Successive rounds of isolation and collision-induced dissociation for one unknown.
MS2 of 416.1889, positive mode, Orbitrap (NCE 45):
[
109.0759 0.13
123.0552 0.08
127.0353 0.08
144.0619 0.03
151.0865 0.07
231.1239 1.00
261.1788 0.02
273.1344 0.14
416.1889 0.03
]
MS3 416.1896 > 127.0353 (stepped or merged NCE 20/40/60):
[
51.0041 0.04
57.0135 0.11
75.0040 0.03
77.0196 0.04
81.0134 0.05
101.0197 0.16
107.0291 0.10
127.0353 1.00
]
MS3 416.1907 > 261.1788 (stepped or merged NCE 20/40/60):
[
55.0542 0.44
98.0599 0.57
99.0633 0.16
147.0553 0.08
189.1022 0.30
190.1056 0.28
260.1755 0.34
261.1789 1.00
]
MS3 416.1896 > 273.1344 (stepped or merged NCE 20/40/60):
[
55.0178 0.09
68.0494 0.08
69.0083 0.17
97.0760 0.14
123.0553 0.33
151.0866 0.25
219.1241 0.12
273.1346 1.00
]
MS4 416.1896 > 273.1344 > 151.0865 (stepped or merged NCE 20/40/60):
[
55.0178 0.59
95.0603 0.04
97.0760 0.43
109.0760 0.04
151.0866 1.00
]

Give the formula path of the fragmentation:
C21H24F2N5O2+ -(C14H19N5O2)-> C7H5F2+
C21H24F2N5O2+ -(C7H7F2N)-> C14H17N4O2+ -(C6H6N2O)-> C8H11N2O+
Q: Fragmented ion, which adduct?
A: [M+H]+
Q: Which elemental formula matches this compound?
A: C21H23F2N5O2
Q: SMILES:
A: Cc1nn(-c2nc(=O)c(C)c(C)[nH]2)c(C)c1CCC(=O)NCc1c(F)cccc1F
